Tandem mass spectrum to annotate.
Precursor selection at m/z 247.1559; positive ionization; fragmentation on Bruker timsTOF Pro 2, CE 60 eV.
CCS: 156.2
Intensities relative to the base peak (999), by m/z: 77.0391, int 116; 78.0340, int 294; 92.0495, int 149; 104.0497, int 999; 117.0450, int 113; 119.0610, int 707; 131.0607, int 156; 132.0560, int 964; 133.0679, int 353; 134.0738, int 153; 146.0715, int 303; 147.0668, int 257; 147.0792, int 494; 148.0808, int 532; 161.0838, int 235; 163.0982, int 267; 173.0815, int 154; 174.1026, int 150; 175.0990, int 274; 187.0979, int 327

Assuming [M+H]+, subtracting the adduct gives 247.1559 - 1.0073 = 246.1486 Da for the neutral.
Got 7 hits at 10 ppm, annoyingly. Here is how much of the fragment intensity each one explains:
C13H18N4O +2.3 ppm, 87%
C10H19FN4O2 -2.4 ppm, 9%
C11H23N2O2P -4.4 ppm, 9%
C12H22O5 +7.7 ppm, 14%
Assigning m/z 175.0990 as C9H11N4+ works for C13H18N4O; the same peak has no subformula in C12H22O5.
Consensus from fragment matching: C13H18N4O (+2.3 ppm error, RDBE 7).
Key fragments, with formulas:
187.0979 C10H11N4+, loss of C3H8O
175.0990 C9H11N4+, loss of C4H8O
163.0982 C8H11N4+, loss of C5H8O
161.0838 C8H9N4+, loss of C5H10O
147.0668 C7H7N4+, loss of C6H12O
146.0715 C8H8N3+, loss of C5H11NO
132.0560 C7H6N3+, loss of C6H13NO
Answer: 1,3-dimethyl-N-[(oxolan-2-yl)methyl]-1H-pyrazolo[3,4-b]pyridin-4-amine; C13H18N4O; Cc1nn(C)c2nccc(NCC3CCCO3)c12
